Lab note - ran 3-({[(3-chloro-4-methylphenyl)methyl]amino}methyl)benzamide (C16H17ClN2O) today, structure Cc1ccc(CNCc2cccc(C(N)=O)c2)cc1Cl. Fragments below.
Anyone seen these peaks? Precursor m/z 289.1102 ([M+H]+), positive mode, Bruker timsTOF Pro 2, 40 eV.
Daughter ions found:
139.0314 100
103.0546 26
134.0604 13
77.0389 11
106.0653 5
